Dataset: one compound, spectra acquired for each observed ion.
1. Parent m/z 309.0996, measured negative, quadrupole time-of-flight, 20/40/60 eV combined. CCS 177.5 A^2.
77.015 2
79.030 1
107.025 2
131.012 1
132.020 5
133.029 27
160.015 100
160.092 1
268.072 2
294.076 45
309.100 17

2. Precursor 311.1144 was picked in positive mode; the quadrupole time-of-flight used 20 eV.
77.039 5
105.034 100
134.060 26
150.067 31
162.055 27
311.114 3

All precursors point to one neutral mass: 310.1069 from 309.0996 as [M-H]-, 310.1071 from 311.1144 as [M+H]+.
formula: C16H14N4O3
fragments: from the [M-H]- precursor, 294.076 C15H10N4O3-; 160.015 C7H2N3O2-; 132.020 C6H2N3O-
smiles: Cc1noc2ncc(NC(=O)CNC(=O)c3ccccc3)cc12
name: N-{3-methyl-[1,2]oxazolo[5,4-b]pyridin-5-yl}-2-(phenylformamido)acetamide
